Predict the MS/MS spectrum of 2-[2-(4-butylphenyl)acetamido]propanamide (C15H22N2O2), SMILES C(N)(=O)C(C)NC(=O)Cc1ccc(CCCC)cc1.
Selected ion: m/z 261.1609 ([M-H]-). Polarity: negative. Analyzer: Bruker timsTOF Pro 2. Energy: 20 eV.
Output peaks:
87.056 : 38.0; 113.036 : 100.0; 147.120 : 9.8; 173.098 : 27.1; 174.106 : 2.3; 261.159 : 13.0
CCS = 173.6
